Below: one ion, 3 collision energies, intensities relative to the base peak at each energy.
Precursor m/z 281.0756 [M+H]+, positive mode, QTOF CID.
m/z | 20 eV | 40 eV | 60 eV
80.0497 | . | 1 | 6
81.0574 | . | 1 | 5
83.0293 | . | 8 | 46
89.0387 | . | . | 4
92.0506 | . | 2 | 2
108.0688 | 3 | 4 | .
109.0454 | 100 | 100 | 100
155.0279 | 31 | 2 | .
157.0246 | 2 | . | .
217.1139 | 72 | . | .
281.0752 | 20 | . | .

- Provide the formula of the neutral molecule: C13H13FN2O2S
- Name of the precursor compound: 1-(3-fluorophenyl)-N-(6-methylpyridin-2-yl)methanesulfonamide
- Best-matching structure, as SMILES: Cc1cccc(NS(=O)(=O)Cc2cccc(F)c2)n1
